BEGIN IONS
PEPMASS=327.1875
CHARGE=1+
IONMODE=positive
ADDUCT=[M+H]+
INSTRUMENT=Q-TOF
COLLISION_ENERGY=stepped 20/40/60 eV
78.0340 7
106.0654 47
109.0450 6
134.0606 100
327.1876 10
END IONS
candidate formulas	C12H25ClF2N6 (+1.5 ppm), C20H23FN2O (+2.4 ppm), C10H27N6O4P (-8.9 ppm); 30 CHNOPSFCl formulas within 10 ppm
formula	C20H23FN2O
diagnostic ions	109.0450 = fluorobenzyl
smiles	O=C(CCc1ccccn1)NCC1(c2ccc(F)cc2)CCCC1
